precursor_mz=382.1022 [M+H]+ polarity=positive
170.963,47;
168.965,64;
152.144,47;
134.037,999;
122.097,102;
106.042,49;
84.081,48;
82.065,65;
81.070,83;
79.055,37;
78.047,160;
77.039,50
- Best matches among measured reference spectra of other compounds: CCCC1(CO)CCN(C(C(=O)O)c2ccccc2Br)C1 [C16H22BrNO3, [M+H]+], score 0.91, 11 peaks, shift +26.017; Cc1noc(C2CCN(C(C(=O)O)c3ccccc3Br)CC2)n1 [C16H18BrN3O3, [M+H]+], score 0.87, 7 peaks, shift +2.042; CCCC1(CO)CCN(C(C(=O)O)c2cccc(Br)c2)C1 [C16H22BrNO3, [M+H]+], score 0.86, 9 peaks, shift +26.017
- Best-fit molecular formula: C18H24BrNO3
- Fragment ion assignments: 134.037 C8H6O2+, 122.097 C8H12N+, 82.065 C5H8N+, 81.070 C6H9+, 78.047 C6H6+
- Any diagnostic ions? 84.081 = tetrahydropyridinium (piperidine type), 77.039 = phenyl
- Translate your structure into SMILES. O=C(O)C(c1ccccc1Br)N1CCC(O)C(C2CCCC2)C1
- Which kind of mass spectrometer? Bruker timsTOF Pro 2
- Which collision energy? 60 eV
- Collision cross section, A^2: 180.4
